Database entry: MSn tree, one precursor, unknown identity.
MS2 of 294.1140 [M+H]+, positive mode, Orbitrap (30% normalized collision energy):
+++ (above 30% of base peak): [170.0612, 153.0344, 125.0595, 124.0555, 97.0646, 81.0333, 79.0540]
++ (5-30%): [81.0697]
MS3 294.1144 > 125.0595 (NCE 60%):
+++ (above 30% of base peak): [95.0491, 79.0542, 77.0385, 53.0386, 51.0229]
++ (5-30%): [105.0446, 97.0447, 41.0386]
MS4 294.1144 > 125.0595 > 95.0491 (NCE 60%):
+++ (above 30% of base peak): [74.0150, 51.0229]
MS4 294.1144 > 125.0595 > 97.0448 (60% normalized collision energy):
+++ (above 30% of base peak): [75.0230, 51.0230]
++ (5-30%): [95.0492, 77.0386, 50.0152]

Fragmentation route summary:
C15H17FNO4+ -(C8H8FNO2)-> C7H9O2+ -(CH2O)-> C6H7O+
1. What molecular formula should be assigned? C15H16FNO4
2. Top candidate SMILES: O=C(O)C(NC(=O)C1CC2CCC1O2)c1ccccc1F
3. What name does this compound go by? 2-(2-fluorophenyl)-2-({7-oxabicyclo[2.2.1]heptan-2-yl}formamido)acetic acid
